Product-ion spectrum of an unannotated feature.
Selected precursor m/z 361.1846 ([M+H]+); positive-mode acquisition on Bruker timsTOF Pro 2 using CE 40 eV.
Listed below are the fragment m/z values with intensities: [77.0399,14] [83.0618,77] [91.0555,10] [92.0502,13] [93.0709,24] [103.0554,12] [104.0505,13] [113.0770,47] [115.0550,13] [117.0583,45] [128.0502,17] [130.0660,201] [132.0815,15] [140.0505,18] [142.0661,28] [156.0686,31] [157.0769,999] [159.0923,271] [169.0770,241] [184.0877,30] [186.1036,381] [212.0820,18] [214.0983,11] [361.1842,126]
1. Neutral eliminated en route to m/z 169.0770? C11H13FN2
2. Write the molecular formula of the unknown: C19H22F2N4O
3. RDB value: 10
4. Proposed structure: O=C(NC1CCC(C(F)F)CC1)N1Cc2cnn(-c3ccccc3)c2C1
5. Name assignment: N-[4-(difluoromethyl)cyclohexyl]-1-phenyl-1H,4H,5H,6H-pyrrolo[3,4-c]pyrazole-5-carboxamide
